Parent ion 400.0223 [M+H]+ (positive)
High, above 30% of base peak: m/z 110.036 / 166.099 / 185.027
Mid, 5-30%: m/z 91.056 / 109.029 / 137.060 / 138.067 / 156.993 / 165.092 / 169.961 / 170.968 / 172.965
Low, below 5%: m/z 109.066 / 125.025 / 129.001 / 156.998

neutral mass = 399.0140
formula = C16H18BrNO4S
fragments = 185.027 C8H9O3S+; 166.099 C10H14O2+; 137.060 C8H9O2+
smiles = CCOc1ccc(OCC)c(S(=O)(=O)Nc2ccc(Br)cc2)c1
name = N-(4-bromophenyl)-2,5-diethoxybenzene-1-sulfonamide
instrument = Bruker timsTOF Pro 2
collision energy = 20/40/60 eV combined
ccs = 183.3
